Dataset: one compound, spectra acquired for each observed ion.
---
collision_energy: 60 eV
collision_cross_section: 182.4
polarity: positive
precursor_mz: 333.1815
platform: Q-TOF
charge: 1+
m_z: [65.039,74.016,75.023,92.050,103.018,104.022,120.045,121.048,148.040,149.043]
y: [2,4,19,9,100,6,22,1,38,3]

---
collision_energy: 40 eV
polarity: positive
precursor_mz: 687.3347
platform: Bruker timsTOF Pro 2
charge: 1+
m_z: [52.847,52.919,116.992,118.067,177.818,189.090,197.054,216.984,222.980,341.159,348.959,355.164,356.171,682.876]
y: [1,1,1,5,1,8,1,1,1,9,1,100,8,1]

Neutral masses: 332.1742 from 333.1815 as [M+H]+; 332.1727 from 687.3347 as [2M+Na]+.
{"formula": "C18H24N2O4", "fragments": "from the [M+H]+ precursor, 148.040 C8H6NO2+; 120.045 C7H6NO+; 103.018 C7H3O+; 92.050 C6H6N+; 75.023 C6H3+", "smiles": "CCCC1(C(=O)OCC)CCCN1C(=O)c1ccc(C(N)=O)cc1"}
